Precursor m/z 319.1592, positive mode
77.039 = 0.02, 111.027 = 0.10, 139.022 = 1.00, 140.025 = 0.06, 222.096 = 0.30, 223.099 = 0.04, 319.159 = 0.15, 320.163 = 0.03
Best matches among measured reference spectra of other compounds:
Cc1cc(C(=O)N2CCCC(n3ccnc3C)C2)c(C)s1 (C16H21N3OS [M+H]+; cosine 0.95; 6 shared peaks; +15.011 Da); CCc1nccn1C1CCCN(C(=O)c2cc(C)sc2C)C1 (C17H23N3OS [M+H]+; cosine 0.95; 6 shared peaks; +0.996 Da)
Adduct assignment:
[M+H]+
Calc. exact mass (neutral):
318.1514
Empirical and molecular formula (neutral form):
C16H22N4OS
Annotate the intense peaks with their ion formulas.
222.096 C12H16NOS+; 139.022 C7H7OS+; 111.027 C6H7S+
Anyone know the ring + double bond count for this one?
8
Which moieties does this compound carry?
amide; piperidine; thiophene
Which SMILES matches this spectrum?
Cc1nc(C)n(C2CCCN(C(=O)c3cc(C)sc3C)C2)n1
Instrument:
Bruker timsTOF Pro 2
Energy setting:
20/40/60 eV combined
CCS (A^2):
175.6
